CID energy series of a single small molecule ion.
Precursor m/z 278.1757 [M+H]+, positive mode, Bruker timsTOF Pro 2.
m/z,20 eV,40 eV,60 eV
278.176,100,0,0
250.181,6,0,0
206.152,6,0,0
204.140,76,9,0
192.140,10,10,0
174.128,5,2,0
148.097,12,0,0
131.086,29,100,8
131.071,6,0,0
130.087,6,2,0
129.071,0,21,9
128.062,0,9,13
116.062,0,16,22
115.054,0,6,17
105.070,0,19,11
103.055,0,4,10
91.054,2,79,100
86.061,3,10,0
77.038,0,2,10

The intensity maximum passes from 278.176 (C16H24NO3+) at low energy to 91.054 (C7H7+) at high energy.
Question: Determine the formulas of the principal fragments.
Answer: 204.140 C13H18NO+, 148.097 C6H14NO3+, 131.086 C10H11+, 129.071 C10H9+, 128.062 C10H8+, 116.062 C9H8+, 115.054 C9H7+, 105.070 C8H9+
Question: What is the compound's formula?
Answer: C16H23NO3
Question: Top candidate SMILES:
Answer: CCOCC(=O)N1CCOC(CCc2ccccc2)C1
Question: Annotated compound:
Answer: 2-ethoxy-1-[2-(2-phenylethyl)morpholin-4-yl]ethan-1-one
